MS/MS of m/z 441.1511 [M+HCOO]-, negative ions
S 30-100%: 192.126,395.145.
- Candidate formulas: C15H28ClF3O6 (+0.6 ppm), C20H21FN6S (-0.9 ppm), C17H19F3N6O2 (+1.9 ppm); 66 CHNOPSFCl formulas within 5 ppm
- Best-fit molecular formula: C17H19F3N6O2
- Give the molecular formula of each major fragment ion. 395.145 C17H18F3N6O2-, 192.126 C9H14N5-
- Structure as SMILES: CN1CCN(c2cc(NC(=O)Nc3ccc(OC(F)(F)F)cc3)ncn2)CC1
- MS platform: Orbitrap ID-X
- Which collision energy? NCE 15/20/60 merged
